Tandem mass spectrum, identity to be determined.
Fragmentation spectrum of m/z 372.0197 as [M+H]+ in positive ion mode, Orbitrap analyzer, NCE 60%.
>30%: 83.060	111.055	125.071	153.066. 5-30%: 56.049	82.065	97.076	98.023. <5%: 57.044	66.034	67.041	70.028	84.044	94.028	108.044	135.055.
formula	C13H14IN3O2
smiles	CC1=NNC(=O)C(CC(=O)Nc2ccc(I)cc2)C1
name	N-(4-iodophenyl)-2-(3-methyl-6-oxo-4,5-dihydro-1H-pyridazin-5-yl)acetamide
